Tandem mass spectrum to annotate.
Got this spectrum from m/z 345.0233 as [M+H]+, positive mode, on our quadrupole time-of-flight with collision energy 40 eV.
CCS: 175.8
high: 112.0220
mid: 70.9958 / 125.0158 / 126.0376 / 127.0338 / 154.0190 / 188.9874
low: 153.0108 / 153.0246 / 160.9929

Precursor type [M+H]+; M(neutral) = 345.0233 - 1.0073 = 344.0160 Da.
Only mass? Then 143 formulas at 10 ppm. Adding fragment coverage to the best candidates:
C7H5ClF4N8O2 0.0 ppm, 100%
C7H14Cl2N8S2 +0.1 ppm, 100%
C14H14Cl2N2O2S +2.1 ppm, 100%
Equally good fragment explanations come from C14H14Cl2N2O2S and C7H14Cl2N8S2. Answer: C14H14Cl2N2O2S, with +2.1 ppm error and RDBE 8.
Fragment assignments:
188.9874 C8H7Cl2O+, loss of C6H8N2OS
125.0158 C7H6Cl+, loss of C7H9ClN2O2S; chlorobenzyl
112.0220 C5H6NS+, loss of C9H9Cl2NO2
Bond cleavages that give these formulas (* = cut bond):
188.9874 *C(C)Oc1cccc(Cl)c1Cl
112.0220 *Cc1csc(C)n1
Top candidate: 2-(2,3-dichlorophenoxy)-N-[(2-methyl-1,3-thiazol-4-yl)methyl]propanamide, C14H14Cl2N2O2S, SMILES Cc1nc(CNC(=O)C(C)Oc2cccc(Cl)c2Cl)cs1
